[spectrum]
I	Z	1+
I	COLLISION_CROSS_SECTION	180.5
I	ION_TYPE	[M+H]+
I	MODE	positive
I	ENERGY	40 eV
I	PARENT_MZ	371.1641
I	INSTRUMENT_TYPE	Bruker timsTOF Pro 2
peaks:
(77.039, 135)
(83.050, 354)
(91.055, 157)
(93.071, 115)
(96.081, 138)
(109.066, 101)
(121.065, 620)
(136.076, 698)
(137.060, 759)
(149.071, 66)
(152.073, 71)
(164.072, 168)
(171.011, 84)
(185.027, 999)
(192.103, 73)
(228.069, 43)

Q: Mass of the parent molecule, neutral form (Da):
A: 370.1562
Q: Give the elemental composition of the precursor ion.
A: C17H27N2O5S+
Q: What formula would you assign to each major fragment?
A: 185.027 C8H9O3S+; 136.076 C8H10NO+; 121.065 C8H9O+
Q: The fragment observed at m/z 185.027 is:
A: C8H9O3S+
Q: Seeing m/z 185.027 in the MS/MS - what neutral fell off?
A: C9H18N2O2
Q: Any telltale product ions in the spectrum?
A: 91.055 = benzyl/tropylium; 77.039 = phenyl
Q: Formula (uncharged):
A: C17H26N2O5S
Q: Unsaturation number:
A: 6
Q: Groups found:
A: amide, methoxy, sulfonamide, benzene ring
Q: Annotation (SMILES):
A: CCC(=O)NCc1cc(S(=O)(=O)N(C)CC2CCOC2)ccc1OC
